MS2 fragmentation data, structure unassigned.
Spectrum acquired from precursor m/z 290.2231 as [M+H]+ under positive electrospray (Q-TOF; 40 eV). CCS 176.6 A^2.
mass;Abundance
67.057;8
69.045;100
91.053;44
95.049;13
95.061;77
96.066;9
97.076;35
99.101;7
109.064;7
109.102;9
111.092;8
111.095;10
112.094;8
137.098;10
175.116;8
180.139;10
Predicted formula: C17H27N3O
SMILES: CC(NC1C2CCOC2C12CCC2)c1cnn(C(C)C)c1
